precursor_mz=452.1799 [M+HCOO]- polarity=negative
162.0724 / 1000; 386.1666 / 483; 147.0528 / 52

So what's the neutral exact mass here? 407.1809. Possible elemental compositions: C26H27ClFN (+0.2 ppm), C24H23F2N3O (+1.9 ppm), C16H22FN9O3 (-3.1 ppm), C17H29NO10 (+6.3 ppm), C14H27ClFN9S (+8.4 ppm); 106 CHNOPSFCl formulas within 10 ppm. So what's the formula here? C24H23F2N3O. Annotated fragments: 386.1666 C24H21FN3O-; 162.0724 C10H9FN-. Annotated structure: O=C(NCC1(c2c(F)cccc2F)CC1)C1CCn2c(cnc2-c2ccccc2)C1. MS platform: Bruker timsTOF Pro 2. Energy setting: 20/40/60 eV combined. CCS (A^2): 210.1.
